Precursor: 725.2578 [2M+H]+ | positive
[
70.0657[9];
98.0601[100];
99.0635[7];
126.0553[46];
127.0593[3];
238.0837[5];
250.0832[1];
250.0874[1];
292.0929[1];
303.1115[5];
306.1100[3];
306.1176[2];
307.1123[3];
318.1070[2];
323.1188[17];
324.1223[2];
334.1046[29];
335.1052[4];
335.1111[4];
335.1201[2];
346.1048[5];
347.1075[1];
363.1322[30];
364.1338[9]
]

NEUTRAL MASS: 362.1242
FORMULA: C19H17F3N2O2
PRECURSOR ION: C38H35F6N4O4+
FRAGMENTS: 346.1048 C19H15F3NO2+; 334.1046 C18H15F3NO2+; 126.0553 C6H8NO2+; 98.0601 C5H8NO+; 70.0657 C4H8N+
SMILES: O=C1CCC(C(=O)Nc2ccc(-c3ccccc3)c(C(F)(F)F)c2)CN1
INSTRUMENT: Bruker timsTOF Pro 2
COLLISION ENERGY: 60 eV
CCS: 250.7
